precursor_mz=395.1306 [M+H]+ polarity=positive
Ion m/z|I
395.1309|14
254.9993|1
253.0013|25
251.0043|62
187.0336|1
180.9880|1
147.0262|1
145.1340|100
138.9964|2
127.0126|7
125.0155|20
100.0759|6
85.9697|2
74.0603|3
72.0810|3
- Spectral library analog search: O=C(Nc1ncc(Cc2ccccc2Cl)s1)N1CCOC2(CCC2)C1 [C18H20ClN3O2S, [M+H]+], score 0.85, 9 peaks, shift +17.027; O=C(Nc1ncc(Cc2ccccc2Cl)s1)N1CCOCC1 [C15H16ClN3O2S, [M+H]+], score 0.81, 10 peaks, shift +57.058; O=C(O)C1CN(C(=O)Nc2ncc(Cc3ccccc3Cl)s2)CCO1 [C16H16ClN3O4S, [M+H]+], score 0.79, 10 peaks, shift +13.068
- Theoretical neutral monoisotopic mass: 394.1230
- Which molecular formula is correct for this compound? C18H23ClN4O2S
- Can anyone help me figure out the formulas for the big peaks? 251.0043 C11H8ClN2OS+; 145.1340 C7H17N2O+; 125.0155 C7H6Cl+; 100.0759 C5H10NO+; 72.0810 C4H10N+
- Structure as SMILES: CN(C)CC1CN(C(=O)Nc2ncc(Cc3ccccc3Cl)s2)CCO1
- Annotated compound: N-{5-[(2-chlorophenyl)methyl]-1,3-thiazol-2-yl}-2-[(dimethylamino)methyl]morpholine-4-carboxamide
- MS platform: Bruker timsTOF Pro 2
- CE: stepped 20/40/60 eV
- Collision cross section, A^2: 191.0
